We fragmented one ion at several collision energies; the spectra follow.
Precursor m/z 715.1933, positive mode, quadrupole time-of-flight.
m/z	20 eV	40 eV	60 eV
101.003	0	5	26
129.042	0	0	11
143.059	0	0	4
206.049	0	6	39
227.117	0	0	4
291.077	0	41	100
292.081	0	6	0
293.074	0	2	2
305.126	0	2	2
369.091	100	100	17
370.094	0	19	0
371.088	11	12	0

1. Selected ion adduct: [2M+Na]+
2. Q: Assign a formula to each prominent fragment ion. 369.091 C14H22N2NaO4S2+, 101.003 C2H6NaOS+
3. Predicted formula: C14H22N2O4S2
4. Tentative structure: COC(CS(=O)(=O)Nc1ccccc1N=S(C)(C)=O)C1CC1
